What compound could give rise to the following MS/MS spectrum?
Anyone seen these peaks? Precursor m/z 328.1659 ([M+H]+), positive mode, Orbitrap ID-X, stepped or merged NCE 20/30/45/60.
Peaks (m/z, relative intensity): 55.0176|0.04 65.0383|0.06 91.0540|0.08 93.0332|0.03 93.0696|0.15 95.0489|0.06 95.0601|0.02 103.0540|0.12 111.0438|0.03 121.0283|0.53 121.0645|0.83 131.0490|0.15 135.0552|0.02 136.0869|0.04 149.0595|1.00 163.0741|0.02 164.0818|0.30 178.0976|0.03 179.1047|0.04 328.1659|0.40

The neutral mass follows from [M+H]+ as 328.1659 - 1.0073 = 327.1586 Da.
18 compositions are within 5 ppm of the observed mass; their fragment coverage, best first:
C18H21N3O3 +1.0 ppm, 100%
C15H22FN3O4 -2.5 ppm, 100%
C12H22N7O2P +4.2 ppm, 100%
C11H21N9OS -1.1 ppm, 99%
C13H22ClN7O +3.6 ppm, 99%
Equal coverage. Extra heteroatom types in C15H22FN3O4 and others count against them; C18H21N3O3 stands (+1.0 ppm, RDBE 10).
Interpreting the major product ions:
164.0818 C8H10N3O+, loss of C10H12O2
149.0595 C9H9O2+, loss of C9H13N3O
131.0490 C9H7O+, loss of C9H15N3O2
121.0645 C8H9O+, loss of C10H13N3O2
121.0283 C7H5O2+, loss of C11H17N3O
103.0540 C8H7+, loss of C10H15N3O3
93.0696 C7H9+, loss of C11H13N3O3
Which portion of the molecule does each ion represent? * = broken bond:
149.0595 *C(=O)c1ccccc1OCC
121.0645 *c1ccccc1OCC
121.0283 *Oc1ccccc1C(*)=O
This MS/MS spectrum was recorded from O=C(c1ccccc1OCC)N1CCN(C)c2nc(OC)ccc21, which has the formula C18H21N3O3.
